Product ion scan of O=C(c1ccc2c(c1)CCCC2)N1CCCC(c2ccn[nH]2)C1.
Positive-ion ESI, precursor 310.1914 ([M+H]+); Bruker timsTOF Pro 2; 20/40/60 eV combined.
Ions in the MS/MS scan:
159.0813 / 100 [C11H11O+]; 310.1920 / 47 [C19H24N3O+]; 91.0549 / 31 [C7H7+]; 131.0864 / 19 [C10H11+]; 116.0627 / 10 [C9H8+]; 129.0708 / 7 [C10H9+]; 115.0550 / 4 [C9H7+]
CCS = 177.5
